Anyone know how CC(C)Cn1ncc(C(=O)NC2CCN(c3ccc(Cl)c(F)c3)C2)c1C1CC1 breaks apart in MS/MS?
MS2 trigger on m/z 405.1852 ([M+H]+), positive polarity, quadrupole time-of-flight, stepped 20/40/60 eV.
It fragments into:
m/z: 80.0499 | y: 8
m/z: 107.0610 | y: 25
m/z: 135.0561 | y: 16
m/z: 163.1239 | y: 16
m/z: 191.1192 | y: 100
m/z: 405.1863 | y: 15
Ion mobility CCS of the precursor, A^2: 203.8
